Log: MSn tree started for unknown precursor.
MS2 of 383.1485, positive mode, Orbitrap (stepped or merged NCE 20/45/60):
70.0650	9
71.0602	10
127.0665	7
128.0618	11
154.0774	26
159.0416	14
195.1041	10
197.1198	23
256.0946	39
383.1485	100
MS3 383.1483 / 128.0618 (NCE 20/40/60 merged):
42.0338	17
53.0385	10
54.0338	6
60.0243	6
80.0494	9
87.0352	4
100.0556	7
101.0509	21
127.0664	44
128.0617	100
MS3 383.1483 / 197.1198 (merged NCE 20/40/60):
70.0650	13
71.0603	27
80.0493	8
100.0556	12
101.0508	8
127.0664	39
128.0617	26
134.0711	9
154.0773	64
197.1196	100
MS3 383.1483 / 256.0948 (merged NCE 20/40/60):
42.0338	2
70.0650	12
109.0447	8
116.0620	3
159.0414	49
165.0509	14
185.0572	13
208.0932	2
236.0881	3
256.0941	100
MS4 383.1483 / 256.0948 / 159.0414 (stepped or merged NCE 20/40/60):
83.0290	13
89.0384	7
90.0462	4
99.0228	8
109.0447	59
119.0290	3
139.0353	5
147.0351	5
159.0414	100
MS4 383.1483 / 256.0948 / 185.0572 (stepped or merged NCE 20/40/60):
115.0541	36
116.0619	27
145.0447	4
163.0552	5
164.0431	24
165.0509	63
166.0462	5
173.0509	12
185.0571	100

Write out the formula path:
C18H19F4N4O+, minus C13H12F3NO gives C5H7FN3+
C18H19F4N4O+, minus C9H5F3O gives C9H14FN4+
C18H19F4N4O+, minus C5H6FN3 gives C13H13F3NO+, minus C5H7NO gives C8H6F3+
{"adduct": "[M+H]+", "formula": "C18H18F4N4O", "smiles": "c1(C)ncnc(N2CCN(C(=O)Cc3cccc(C(F)(F)F)c3)CC2)c1F"}
